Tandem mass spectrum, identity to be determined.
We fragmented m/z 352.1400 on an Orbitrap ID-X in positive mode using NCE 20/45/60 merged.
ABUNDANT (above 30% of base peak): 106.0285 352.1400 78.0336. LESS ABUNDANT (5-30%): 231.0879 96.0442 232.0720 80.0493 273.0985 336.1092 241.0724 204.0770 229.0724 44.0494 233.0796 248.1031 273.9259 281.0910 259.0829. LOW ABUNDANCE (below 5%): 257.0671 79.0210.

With [M+H]+ as the ion type, we get M = 352.1400 - 1.0073 = 351.1327.
33 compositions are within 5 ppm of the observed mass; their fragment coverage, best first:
C18H17N5O3 -1.2 ppm, 97%
C10H19ClFN9O2 -2.0 ppm, 92%
C15H18FN5O4 -4.4 ppm, 86%
C13H18ClN9O +1.3 ppm, 79%
Result: C18H17N5O3 explains the most MS/MS signal at -1.2 ppm, RDBE 13.
What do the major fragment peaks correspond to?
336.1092 C17H14N5O3+, loss of CH4
273.0985 C13H13N4O3+, loss of C5H5N
232.0720 C11H10N3O3+, loss of C7H8N2
231.0879 C11H11N4O2+, loss of C7H7NO
106.0285 C6H4NO+, loss of C12H14N4O2
80.0493 C5H6N+, loss of C13H12N4O3
78.0336 C5H4N+, loss of C13H14N4O3
The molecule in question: PIK-90 (C18H17N5O3), SMILES COc1ccc2c3n(c(=NC(=O)c4cccnc4)nc2c1OC)CCN3.
Note: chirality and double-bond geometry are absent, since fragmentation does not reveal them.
